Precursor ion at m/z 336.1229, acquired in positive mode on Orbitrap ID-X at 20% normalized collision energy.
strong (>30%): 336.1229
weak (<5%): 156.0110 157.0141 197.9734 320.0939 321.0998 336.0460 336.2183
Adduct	[M]+
Formula	C20H18NO4+
